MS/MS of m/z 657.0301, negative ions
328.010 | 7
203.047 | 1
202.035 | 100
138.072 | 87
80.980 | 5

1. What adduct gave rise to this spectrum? [2M-H]-
2. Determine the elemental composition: C13H12FNO4S2
3. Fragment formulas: 202.035 C8H9FNO2S-; 138.072 C8H9FN-; 80.980 C4HS-
4. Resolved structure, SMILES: CCN(c1cccc(F)c1)S(=O)(=O)c1cc(C(=O)O)cs1
5. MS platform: Bruker timsTOF Pro 2
6. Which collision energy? 40 eV
7. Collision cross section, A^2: 232.6
